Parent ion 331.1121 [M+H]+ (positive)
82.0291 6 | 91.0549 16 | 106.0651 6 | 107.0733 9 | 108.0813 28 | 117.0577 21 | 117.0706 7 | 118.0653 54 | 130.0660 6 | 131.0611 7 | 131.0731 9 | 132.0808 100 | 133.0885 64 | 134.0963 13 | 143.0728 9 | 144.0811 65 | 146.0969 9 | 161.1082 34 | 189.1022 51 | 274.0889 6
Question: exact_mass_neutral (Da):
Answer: 330.1038
Question: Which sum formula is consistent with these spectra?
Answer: C17H18N2O3S
Question: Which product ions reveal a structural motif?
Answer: 91.0549 = benzyl/tropylium
Question: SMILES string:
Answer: O=C1NCCC1Nc1cccc(CS(=O)(=O)c2ccccc2)c1
Question: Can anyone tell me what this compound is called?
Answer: 3-({3-[(benzenesulfonyl)methyl]phenyl}amino)pyrrolidin-2-one
Question: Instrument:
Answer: Bruker timsTOF Pro 2
Question: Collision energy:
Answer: 40 eV
Question: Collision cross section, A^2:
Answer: 233.0
